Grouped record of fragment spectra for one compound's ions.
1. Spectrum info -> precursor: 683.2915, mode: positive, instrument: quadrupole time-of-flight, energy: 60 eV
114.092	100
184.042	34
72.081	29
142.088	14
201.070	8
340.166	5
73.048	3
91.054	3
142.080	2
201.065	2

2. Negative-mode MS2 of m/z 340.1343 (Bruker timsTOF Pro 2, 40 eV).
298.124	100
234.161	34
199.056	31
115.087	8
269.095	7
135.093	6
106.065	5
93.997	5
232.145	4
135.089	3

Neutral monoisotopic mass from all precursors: 341.1421 from 683.2915 as [2M+H]+; 341.1416 from 340.1343 as [M-H]-.
FORMULA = C15H23N3O4S
FRAGMENTS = from the [2M+H]+ precursor, 184.042 C8H10NO2S+, 142.088 C7H12NO2+, 114.092 C6H12NO+, 91.054 C7H7+, 72.081 C4H10N+
SMILES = CNS(=O)(=O)c1cccc(CNC(=O)C(NC(C)=O)C(C)C)c1
